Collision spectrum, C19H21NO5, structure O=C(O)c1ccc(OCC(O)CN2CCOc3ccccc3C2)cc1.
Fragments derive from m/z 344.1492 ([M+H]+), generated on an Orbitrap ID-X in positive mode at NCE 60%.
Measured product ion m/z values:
<pre>
> m/z:44.0493 | i:8
> m/z:56.0493 | i:100
> m/z:70.0648 | i:7
> m/z:79.0539 | i:19
> m/z:82.0648 | i:11
> m/z:91.0539 | i:11
> m/z:95.0488 | i:15
> m/z:98.0597 | i:20
> m/z:100.0754 | i:18
> m/z:105.0695 | i:41
> m/z:133.0645 | i:8
> m/z:151.0387 | i:15
</pre>
